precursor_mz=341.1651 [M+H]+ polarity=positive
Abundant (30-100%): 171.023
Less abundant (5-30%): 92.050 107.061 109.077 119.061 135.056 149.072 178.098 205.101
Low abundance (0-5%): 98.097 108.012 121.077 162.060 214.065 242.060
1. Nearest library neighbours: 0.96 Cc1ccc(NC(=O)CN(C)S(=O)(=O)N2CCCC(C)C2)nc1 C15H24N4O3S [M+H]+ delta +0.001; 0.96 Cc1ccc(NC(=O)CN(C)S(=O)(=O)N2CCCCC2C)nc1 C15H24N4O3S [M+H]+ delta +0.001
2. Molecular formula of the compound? C15H24N4O3S
3. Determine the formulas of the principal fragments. 135.056 C7H7N2O+; 119.061 C7H7N2+; 92.050 C6H6N+
4. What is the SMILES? Cc1cccc(NC(=O)CN(C)S(=O)(=O)N2CCCC(C)C2)n1
5. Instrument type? Bruker timsTOF Pro 2
6. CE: 40 eV
7. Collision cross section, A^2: 180.6
